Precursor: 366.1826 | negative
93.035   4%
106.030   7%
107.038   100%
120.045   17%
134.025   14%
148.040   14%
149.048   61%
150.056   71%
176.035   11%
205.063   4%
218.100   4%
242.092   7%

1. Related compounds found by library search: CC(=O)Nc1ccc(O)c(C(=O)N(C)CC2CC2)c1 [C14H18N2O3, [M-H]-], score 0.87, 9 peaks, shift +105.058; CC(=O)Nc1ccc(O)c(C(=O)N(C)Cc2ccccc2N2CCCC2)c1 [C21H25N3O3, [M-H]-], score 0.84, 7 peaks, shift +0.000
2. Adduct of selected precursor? [M-H]-
3. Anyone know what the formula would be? C21H25N3O3
4. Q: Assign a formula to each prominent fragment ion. 150.056 C8H8NO2-; 149.048 C8H7NO2-; 134.025 C7H4NO2-; 120.045 C7H6NO-; 107.038 C6H5NO-
5. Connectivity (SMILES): CC(=O)Nc1ccc(O)c(C(=O)N2CCN(Cc3cccc(C)c3)CC2)c1
6. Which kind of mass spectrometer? Bruker timsTOF Pro 2
7. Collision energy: 60 eV
8. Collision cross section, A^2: 203.8
